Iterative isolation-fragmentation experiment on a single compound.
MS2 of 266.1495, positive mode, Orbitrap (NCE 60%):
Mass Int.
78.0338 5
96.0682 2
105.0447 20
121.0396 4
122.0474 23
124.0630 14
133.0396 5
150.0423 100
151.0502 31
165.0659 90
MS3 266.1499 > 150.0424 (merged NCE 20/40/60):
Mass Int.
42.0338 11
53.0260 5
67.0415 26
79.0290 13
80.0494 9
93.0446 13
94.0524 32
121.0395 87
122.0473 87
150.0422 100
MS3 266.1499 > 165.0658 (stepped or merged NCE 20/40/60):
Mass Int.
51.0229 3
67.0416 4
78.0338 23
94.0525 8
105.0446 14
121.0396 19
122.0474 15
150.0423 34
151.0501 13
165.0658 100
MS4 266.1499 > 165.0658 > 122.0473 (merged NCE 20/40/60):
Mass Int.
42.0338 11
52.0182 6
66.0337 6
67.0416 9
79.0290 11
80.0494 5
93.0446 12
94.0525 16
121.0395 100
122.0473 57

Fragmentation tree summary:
C13H20N3O3+ -(C6H14NO)-> C7H6N2O2+
C13H20N3O3+ -(C5H11NO)-> C8H9N2O2+ -(C2H3O)-> C6H6N2O+
ADDUCT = [M+H]+
FORMULA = C13H19N3O3
SMILES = COc1ccc(NC(=O)NCC2CCCO2)c(C)n1
NAME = 1-(6-methoxy-2-methylpyridin-3-yl)-3-[(oxolan-2-yl)methyl]urea
